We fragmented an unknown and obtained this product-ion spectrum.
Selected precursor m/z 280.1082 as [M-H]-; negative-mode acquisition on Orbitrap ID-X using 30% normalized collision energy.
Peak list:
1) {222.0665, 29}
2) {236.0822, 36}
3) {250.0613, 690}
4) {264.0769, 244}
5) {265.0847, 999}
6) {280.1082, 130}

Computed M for [M-H]-: 280.1082 + 1.0073 = 281.1155
Mass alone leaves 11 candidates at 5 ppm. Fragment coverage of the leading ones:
C8H16F5N3O2 -2.8 ppm, 100%
C16H15N3O2 -3.4 ppm, 100%
C7H17FN7O2P -3.8 ppm, 100%
C8H17ClFN7O -4.4 ppm, 100%
Coverage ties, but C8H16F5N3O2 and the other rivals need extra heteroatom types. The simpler C16H15N3O2 is right (-3.4 ppm; RDBE 11).
Fragment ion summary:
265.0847 C15H11N3O2-, loss of a methyl radical (CH3)
264.0769 C15H10N3O2-, loss of CH4
250.0613 C14H8N3O2-, loss of C2H6
236.0822 C14H10N3O-, loss of C2H4O
Give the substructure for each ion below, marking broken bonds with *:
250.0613 *Oc1cc2ncnc(Nc3ccccc3)c2cc1O*
Correct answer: COc1cc2ncnc(Nc3ccccc3)c2cc1OC with formula C16H15N3O2
